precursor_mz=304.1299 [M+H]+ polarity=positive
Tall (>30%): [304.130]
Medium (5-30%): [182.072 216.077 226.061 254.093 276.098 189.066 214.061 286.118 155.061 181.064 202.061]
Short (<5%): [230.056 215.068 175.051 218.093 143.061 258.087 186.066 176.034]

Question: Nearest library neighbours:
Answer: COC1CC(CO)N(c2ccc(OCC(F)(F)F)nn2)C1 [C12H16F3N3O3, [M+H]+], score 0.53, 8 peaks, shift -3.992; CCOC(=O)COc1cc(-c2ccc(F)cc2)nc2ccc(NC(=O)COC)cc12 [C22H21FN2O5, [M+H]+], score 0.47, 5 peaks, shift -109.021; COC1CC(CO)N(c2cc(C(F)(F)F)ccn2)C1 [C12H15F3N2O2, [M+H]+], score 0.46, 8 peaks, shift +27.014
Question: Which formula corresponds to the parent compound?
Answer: C15H17N3O4
Question: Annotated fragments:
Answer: 226.061 C12H8N3O2+; 216.077 C11H10N3O2+; 182.072 C11H8N3+
Question: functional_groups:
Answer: ester; amide; methoxy; benzene ring; imidazole
Question: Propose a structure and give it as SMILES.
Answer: CCOC(=O)c1ccc(-n2ccnc2)c(NC(=O)COC)c1
Question: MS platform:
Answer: Bruker timsTOF Pro 2
Question: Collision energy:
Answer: 20/40/60 eV combined
Question: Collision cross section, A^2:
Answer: 174.9
